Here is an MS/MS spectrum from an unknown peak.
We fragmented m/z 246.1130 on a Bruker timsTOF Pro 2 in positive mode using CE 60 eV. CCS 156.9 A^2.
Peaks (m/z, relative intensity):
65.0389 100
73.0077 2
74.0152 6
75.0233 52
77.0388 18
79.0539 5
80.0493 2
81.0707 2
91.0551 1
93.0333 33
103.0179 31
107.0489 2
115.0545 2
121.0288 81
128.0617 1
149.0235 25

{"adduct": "[M+H]+", "formula": "C14H15NO3", "smiles": "C=C1CCN(C(=O)c2ccc(C(=O)O)cc2)CC1", "name": "4-(4-methylidenepiperidine-1-carbonyl)benzoic acid"}
